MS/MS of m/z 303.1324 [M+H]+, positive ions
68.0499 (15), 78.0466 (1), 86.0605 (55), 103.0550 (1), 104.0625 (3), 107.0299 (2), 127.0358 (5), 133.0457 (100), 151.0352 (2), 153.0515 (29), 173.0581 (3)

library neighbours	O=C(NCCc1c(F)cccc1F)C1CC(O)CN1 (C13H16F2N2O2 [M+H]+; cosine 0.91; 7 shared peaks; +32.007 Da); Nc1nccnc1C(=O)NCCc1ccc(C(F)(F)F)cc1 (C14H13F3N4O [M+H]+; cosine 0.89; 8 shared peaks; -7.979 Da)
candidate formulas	C7H17F3N8S (+0.7 ppm), C8H22N4O6S (-2.9 ppm), C14H17F3N2O2 (+3.0 ppm), C9H24ClN4O3P (-7.7 ppm), C7H14F4N8O (+8.1 ppm); 38 CHNOPSFCl formulas within 10 ppm
formula	C14H17F3N2O2
fragments	173.0581 C9H8F3+; 153.0515 C9H7F2+; 127.0358 C7H5F2+; 86.0605 C4H8NO+; 68.0499 C4H6N+
smiles	CC(NC(=O)C1CC(O)CN1)c1cccc(C(F)(F)F)c1
instrument	Bruker timsTOF Pro 2
collision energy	60 eV
